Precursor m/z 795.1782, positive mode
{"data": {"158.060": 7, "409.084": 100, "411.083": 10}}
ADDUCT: [2M+Na]+
NEUTRAL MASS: 386.0936
FORMULA: C19H18N2O5S
PRECURSOR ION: C38H36N4NaO10S2+
FRAGMENTS: 158.060 C10H8NO+
SMILES: CN(C)S(=O)(=O)c1ccc(C(=O)OCc2ncc(-c3ccccc3)o2)cc1
NAME: (5-phenyl-1,3-oxazol-2-yl)methyl 4-(dimethylsulfamoyl)benzoate
INSTRUMENT: Bruker timsTOF Pro 2
COLLISION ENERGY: stepped 20/40/60 eV
CCS: 270.7
